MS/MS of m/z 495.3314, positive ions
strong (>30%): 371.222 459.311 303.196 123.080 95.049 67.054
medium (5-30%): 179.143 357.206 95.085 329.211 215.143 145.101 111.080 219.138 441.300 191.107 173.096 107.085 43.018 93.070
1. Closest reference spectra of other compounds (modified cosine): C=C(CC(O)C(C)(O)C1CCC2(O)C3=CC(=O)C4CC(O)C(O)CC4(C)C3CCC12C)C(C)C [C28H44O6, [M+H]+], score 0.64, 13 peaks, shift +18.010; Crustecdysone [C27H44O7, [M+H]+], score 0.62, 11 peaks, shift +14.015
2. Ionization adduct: [M+H]+
3. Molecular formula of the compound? C28H46O7
4. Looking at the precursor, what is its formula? C28H47O7+
5. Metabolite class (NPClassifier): Terpenoids > Steroids > Ecdysteroids
6. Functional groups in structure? ketone, alcohol, steroid-type tetracycle
7. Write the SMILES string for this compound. CC(CC(O)C(C)(O)C1CCC2(O)C3=CC(=O)C4CC(O)C(O)CC4(C)C3CCC12C)C(C)(C)O
8. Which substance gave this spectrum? Makisteron-A
9. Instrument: Orbitrap ID-X, MSn scans merged into one pseudo-MS2
10. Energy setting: merged NCE 15/20/40/60
